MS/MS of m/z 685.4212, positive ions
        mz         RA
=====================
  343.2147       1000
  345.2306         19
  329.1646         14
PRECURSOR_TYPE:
[2M+H]+
Elemental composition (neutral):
C19H26N4O2
MS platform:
Bruker timsTOF Pro 2
Which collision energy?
20 eV
Collision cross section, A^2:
265.9
